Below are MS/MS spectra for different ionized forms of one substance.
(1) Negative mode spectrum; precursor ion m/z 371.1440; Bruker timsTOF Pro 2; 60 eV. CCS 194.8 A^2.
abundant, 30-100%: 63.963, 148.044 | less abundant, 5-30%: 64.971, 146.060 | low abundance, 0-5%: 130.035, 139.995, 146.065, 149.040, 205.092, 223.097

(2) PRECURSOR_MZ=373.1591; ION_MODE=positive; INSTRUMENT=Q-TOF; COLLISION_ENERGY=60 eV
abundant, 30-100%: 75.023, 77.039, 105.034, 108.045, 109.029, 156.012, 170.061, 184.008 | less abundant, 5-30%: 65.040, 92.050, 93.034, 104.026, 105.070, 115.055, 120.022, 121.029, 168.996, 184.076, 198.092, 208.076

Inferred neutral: 372.1513 from 371.1440 as [M-H]-; 372.1518 from 373.1591 as [M+H]+
1. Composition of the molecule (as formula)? C20H24N2O3S
2. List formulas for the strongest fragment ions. from the [M+H]+ precursor, 184.008 C7H6NO3S+, 156.012 C6H6NO2S+, 105.034 C7H5O+, 77.039 C6H5+, 75.023 C6H3+
3. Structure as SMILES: Cc1cccc(NC(=O)c2cccc(S(=O)(=O)NC3CCCC3)c2)c1C
4. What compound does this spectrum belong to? 3-(cyclopentylsulfamoyl)-N-(2,3-dimethylphenyl)benzamide
